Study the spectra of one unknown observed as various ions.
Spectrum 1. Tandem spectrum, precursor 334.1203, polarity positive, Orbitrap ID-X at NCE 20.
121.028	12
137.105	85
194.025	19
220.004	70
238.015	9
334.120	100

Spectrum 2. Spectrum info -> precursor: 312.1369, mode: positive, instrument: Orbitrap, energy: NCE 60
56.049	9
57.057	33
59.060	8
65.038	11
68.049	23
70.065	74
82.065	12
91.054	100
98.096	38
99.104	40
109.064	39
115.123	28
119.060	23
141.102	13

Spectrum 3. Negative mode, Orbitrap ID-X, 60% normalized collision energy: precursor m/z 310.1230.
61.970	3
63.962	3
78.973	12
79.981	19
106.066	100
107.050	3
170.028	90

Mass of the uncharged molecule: 311.1311 from 334.1203 as [M+Na]+; 311.1296 from 312.1369 as [M+H]+; 311.1303 from 310.1230 as [M-H]-.
Q: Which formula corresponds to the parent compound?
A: C14H21N3O3S
Q: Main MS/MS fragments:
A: from the [M+H]+ precursor, 99.104 C6H13N+; 98.096 C6H12N+; 91.054 C7H7+; 70.065 C4H8N+; 57.057 C3H7N+
Q: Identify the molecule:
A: tolazamide
Q: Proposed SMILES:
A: Cc1ccc(S(=O)(=O)NC(=O)NN2CCCCCC2)cc1
